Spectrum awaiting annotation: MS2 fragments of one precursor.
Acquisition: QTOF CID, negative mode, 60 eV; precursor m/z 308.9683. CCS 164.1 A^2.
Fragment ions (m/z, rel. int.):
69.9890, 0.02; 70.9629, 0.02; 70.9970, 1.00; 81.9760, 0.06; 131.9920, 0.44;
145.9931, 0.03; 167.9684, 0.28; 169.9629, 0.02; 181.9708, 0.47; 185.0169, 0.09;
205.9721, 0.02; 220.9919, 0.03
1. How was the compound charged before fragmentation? [M-H]-
2. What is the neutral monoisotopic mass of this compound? 309.9750
3. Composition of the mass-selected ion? C11H6ClN4OS2-
4. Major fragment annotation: 181.9708 C7H3ClN2S-; 167.9684 C7H3ClNS-; 131.9920 C7H2NS-; 81.9760 C3NS-
5. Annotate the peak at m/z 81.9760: C3NS-
6. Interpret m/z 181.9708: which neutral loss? C4H3N2OS
7. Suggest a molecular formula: C11H7ClN4OS2
8. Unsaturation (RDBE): 10
9. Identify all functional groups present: amide, benzene ring, thiazole, aryl chloride
10. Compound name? N-(6-chloro-1,3-benzothiazol-2-yl)-4-methyl-1,2,3-thiadiazole-5-carboxamide
11. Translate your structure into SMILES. Cc1nnsc1C(=O)Nc1nc2ccc(Cl)cc2s1
